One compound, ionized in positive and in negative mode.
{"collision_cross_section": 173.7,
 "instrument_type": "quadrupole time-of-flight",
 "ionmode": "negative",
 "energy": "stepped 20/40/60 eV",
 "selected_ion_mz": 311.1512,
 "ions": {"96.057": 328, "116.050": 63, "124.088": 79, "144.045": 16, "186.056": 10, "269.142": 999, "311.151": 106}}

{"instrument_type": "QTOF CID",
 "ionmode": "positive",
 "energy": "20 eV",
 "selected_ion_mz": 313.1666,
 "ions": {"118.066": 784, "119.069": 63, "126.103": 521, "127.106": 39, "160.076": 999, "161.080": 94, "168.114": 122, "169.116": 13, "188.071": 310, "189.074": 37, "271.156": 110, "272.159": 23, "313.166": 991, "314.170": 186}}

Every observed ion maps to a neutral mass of 312.1585 from 311.1512 as [M-H]-; 312.1593 from 313.1666 as [M+H]+.
FORMULA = C17H20N4O2
FRAGMENTS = from the [M+H]+ precursor, 188.071 C11H10NO2+, 168.114 C8H14N3O+, 160.076 C10H10NO+, 126.103 C6H12N3+, 118.066 C8H8N+
SMILES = O=C(Nc1c(C)cnn1CC)C1Cc2ccccc2N1C(C)=O
NAME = (2S)-1-acetyl-N-(1-ethyl-4-methyl-1H-pyrazol-5-yl)-2,3-dihydro-1H-indole-2-carboxamide
